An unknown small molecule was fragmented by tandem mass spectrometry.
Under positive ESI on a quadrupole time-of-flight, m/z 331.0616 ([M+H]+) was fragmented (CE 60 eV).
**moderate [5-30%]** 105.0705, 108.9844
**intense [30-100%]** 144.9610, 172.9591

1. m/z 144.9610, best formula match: C6H3Cl2+
2. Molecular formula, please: C14H16Cl2N2O3
3. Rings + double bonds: 7
4. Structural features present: carboxylic acid; amide; tertiary amine; benzene ring; piperazine; aryl chloride
5. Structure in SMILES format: O=C(O)CCN1CCN(C(=O)c2cc(Cl)cc(Cl)c2)CC1
